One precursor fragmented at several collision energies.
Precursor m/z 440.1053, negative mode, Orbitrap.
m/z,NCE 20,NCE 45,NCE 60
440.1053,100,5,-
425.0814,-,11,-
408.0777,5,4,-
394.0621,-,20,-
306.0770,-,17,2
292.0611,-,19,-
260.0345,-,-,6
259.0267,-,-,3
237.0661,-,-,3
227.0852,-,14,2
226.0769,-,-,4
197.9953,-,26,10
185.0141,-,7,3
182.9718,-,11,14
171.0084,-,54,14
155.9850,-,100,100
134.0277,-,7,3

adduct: [M-H]-
fragments: 425.0814 C18H20ClN3O5S-, 394.0621 C17H17ClN3O4S-, 227.0852 C10H15N2O2S-, 197.9953 C8H5ClNO3-
formula: C19H24ClN3O5S
smiles: COc1cc(OC)c(NC(=O)c2[nH]c(C)c(S(=O)(=O)N3CCCC3)c2C)cc1Cl
name: N-(5-CHLORO-2,4-DIMETHOXYPHENYL)-3,5-DIMETHYL-4-(PYRROLIDINE-1-SULFONYL)-1H-PYRROLE-2-CARBOXAMIDE
